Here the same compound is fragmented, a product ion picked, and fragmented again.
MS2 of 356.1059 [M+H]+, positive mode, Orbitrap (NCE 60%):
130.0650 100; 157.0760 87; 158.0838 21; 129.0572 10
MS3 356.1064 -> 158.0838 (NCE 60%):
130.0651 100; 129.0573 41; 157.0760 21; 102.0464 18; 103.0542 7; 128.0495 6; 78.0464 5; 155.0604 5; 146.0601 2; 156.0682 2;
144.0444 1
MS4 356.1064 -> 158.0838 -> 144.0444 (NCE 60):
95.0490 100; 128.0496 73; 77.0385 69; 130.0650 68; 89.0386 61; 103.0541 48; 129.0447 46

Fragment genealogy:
C18H18N3O3S+ -(C8H8NO3S)-> C10H10N2+
Q: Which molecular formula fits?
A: C18H17N3O3S
Q: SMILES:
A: CNC(=O)c1ccc(S(=O)(=O)N(C)c2cccc3cccnc23)cc1
